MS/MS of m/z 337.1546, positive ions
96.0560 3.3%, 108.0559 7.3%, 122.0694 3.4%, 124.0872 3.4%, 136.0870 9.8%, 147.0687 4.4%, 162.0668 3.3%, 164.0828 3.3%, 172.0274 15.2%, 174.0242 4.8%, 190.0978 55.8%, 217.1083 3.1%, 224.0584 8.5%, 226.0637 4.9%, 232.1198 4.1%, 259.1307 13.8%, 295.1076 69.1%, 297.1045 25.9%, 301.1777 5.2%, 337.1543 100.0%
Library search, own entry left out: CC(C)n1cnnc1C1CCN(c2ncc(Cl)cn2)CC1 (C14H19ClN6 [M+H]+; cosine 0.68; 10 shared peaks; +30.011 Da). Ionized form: [M+H]+. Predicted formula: C15H21ClN6O. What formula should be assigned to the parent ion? C15H22ClN6O+. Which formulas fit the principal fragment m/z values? 301.1777 C15H21N6O+; 295.1076 C12H16ClN6O+; 259.1307 C12H15N6O+; 224.0584 C10H11ClN3O+; 190.0978 C10H12N3O+; 172.0274 C6H7ClN3O+; 136.0870 C7H10N3+; 108.0559 C5H6N3+. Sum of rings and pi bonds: 8. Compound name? 4-chloro-2-methyl-5-{4-[4-(propan-2-yl)-4H-1,2,4-triazol-3-yl]piperidin-1-yl}-2,3-dihydropyridazin-3-one. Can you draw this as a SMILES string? CC(C)n1cnnc1C1CCN(c2cnn(C)c(=O)c2Cl)CC1. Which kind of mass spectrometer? Bruker timsTOF Pro 2. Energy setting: 20/40/60 eV combined. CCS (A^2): 179.2.
